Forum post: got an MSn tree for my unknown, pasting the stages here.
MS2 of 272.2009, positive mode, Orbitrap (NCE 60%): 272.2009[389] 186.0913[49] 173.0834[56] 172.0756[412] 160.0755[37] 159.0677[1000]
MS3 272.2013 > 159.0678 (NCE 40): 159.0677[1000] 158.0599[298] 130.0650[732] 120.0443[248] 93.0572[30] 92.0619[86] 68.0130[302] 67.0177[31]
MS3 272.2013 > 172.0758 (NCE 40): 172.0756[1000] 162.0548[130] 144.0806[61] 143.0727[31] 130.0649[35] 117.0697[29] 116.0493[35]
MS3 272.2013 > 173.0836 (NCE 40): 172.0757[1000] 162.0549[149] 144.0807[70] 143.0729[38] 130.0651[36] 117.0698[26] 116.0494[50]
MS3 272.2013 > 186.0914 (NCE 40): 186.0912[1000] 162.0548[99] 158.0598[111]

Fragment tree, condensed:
C18H26NO+ -(C8H17)-> C10H9NO+
C18H26NO+ -(C7H16)-> C11H10NO+
C18H26NO+ -(C7H15)-> C11H11NO+
C18H26NO+ -(C6H14)-> C12H12NO+
Note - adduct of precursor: [M+H]+. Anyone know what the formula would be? C18H25NO. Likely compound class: Organoheterocyclic compounds / Quinolines and derivatives. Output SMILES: c1ccc2[nH]c(CCCCCCCCC)cc(=O)c2c1. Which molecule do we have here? 2-Nonylquinolin-4(1h)-One. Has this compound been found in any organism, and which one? Ruta graveolens, Pseudomonas aeruginosa.
